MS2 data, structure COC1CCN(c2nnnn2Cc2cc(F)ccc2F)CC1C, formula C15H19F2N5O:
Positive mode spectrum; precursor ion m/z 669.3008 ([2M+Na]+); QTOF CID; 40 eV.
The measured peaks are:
346.145 <100>  151.096 <3>
